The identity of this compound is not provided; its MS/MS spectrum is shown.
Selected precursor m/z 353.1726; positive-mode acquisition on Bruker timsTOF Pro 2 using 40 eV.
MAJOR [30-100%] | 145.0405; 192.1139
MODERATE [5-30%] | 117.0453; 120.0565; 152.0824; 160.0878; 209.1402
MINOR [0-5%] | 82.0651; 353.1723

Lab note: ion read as [M+H]+, so M = 353.1726 - 1.0073 = 352.1653 Da.
59 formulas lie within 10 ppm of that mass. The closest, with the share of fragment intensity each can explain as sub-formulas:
C18H20N6O2 +1.6 ppm, 100%
C15H21FN6O3 -1.7 ppm, 100%
C13H21ClN10 +4.0 ppm, 100%
C17H24N2O6 +5.4 ppm, 100%
Fragment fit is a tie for C18H20N6O2 and C13H21ClN10. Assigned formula C18H20N6O2 (+1.6 ppm, RDBE 12).
Interpretation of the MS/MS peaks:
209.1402 C10H17N4O+, loss of C8H4N2O
192.1139 C10H14N3O+, loss of C8H7N3O
160.0878 C9H10N3+, loss of C9H11N3O2
145.0405 C8H5N2O+, loss of C10H16N4O
117.0453 C7H5N2+, loss of C11H16N4O2
Bond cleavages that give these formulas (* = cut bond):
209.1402 *NCC1CC(OC)CN1c1ccncn1
192.1139 *CC1CC(OC)CN1c1ccncn1
160.0878 *CC1CC(*)CN1c1ccncn1
145.0405 *C(=O)c1cccc2[nH]cnc12
Conclusion: N-{[(2R,4R)-4-methoxy-1-(pyrimidin-4-yl)pyrrolidin-2-yl]methyl}-1H-1,3-benzodiazole-4-carboxamide, C18H20N6O2, COC1CC(CNC(=O)c2cccc3[nH]cnc23)N(c2ccncn2)C1.
